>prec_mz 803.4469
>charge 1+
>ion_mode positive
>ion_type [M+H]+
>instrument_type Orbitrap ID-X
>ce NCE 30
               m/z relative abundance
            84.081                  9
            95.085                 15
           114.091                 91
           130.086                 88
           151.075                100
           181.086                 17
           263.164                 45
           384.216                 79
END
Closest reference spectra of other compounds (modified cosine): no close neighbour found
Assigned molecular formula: C46H62N2O10
Propose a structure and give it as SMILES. COc1ccc(CCC(OC(=O)C2CCCCN2C(=O)C(c2cc(OC)c(OC)c(OC)c2)C2CCCCC2)c2cccc(OCCN3CCOCC3)c2)cc1OC
Which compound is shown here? SAFit2
